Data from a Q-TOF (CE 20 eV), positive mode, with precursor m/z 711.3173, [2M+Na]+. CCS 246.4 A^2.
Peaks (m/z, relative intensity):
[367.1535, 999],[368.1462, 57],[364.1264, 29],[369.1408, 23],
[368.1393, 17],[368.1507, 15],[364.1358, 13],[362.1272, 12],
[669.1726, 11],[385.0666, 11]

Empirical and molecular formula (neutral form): C21H20N4O
Peak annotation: 367.1535 C21H20N4NaO+
